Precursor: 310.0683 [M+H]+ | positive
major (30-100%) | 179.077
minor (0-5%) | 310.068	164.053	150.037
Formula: C13H15N3O2S2
Smiles: C1(C)Sc2ccccc2N(S(=O)(=O)c2c[nH]cn2)C1C
Instrument: Bruker timsTOF Pro 2
Collision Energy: 20 eV
Ccs: 167.1
